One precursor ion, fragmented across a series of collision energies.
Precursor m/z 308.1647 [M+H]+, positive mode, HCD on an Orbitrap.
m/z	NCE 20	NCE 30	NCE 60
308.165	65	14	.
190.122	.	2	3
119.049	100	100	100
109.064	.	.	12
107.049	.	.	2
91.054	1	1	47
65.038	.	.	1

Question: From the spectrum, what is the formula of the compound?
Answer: C20H21NO2
Question: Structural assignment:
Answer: CC1=CC(C)(C)Nc2ccc(OC(=O)c3cccc(C)c3)cc21
